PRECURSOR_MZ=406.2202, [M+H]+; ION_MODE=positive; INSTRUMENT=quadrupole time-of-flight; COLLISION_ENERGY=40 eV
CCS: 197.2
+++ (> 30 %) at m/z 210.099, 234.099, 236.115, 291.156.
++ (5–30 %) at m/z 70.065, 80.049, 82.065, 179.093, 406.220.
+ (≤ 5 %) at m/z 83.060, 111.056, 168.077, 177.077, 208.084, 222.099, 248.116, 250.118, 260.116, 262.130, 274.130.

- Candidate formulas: C18H27N7O4 (+1.2 ppm), C15H31ClF3N5O2 (+2.7 ppm), C18H35F4NS2 (-4.4 ppm), C14H29FN9O2P (-9.0 ppm), C12H32FN7O5S (-10.0 ppm); 70 CHNOPSFCl formulas within 10 ppm
- What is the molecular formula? C18H27N7O4
- Determine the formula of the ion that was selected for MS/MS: C18H28N7O4+
- Main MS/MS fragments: 291.156 C13H19N6O2+; 248.116 C11H14N5O2+; 236.115 C10H14N5O2+; 234.099 C10H12N5O2+; 210.099 C8H12N5O2+; 82.065 C5H8N+; 80.049 C5H6N+; 70.065 C4H8N+
- Structure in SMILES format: N1(CC(=O)N2CCOCC2)CCN(c2nc3c(c(=O)n(C)c(=O)n3C)n2C)CC1
